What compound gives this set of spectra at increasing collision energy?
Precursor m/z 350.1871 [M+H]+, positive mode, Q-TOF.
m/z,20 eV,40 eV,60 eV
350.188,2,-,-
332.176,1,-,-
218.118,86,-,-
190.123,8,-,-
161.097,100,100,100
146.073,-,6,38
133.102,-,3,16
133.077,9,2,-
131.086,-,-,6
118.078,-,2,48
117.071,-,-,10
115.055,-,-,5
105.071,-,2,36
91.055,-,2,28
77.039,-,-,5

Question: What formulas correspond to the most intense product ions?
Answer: 218.118 C13H16NO2+; 161.097 C11H13O+; 133.102 C10H13+; 118.078 C9H10+; 91.055 C7H7+
Question: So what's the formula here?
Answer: C21H23N3O2
Question: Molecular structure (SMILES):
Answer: O=C(CNC(=O)c1ccc(C(C)(C)C)cc1)Nc1ccccc1CC#N
